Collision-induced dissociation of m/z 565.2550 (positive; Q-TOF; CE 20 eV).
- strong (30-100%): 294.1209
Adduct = [2M+Na]+
Formula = C15H17N3O2
Precursor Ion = C30H34N6NaO4+
